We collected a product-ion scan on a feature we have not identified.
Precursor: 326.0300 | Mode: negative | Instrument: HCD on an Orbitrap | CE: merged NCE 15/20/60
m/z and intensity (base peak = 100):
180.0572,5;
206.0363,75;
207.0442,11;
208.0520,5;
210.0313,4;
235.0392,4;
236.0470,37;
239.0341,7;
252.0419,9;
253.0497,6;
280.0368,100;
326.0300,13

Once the [M-H]- adduct is accounted for, M = 326.0300 + 1.0073 = 327.0373 Da.
Got 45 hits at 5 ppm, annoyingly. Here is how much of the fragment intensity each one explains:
C14H11F2NO4S -1.3 ppm, 98%
C8H10F5NO7 -1.4 ppm, 96%
C16H9NO7 -1.9 ppm, 98%
Tie-break: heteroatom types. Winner C16H9NO7 (-1.9 ppm, RDBE 13); runner-up C14H11F2NO4S needs more element kinds.
Peak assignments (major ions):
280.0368 C16H8O5-, loss of a nitro radical (NO2)
252.0419 C15H8O4-, loss of CNO3
239.0341 C14H7O4-, loss of C2HNO3
236.0470 C15H8O3-, loss of CNO4
208.0520 C14H8O2-, loss of C2NO5
207.0442 C14H7O2-, loss of C2HNO5
206.0363 C14H6O2-, loss of C2H2NO5
Which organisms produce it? Aristolochia zollingeriana, Aristolochia pubescens and others
The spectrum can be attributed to Aristolochic acid C, C16H9NO7, [O-][N+](=O)c1cc2ccc(O)cc2c2c3c(cc(C(=O)O)c12)OCO3.
